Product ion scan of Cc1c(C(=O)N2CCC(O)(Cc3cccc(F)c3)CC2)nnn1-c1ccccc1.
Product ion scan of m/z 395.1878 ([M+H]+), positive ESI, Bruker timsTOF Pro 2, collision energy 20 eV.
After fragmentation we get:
> 147.061(8%) [C10H8F+]
> 158.060(21%) [C10H8NO+]
> 160.076(33%) [C10H10NO+]
> 175.092(30%) [C12H12F+]
> 186.067(15%) [C10H8N3O+]
> 190.103(14%) [C12H13FN+]
> 203.093(27%) [C10H11N4O+]
> 215.093(100%) [C11H11N4O+]
> 218.098(7%) [C13H13FNO+]
> 349.170(12%)
> 377.178(68%) [C22H22FN4O+]
> 395.187(14%) [C22H24FN4O2+]
CCS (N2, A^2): 200.2
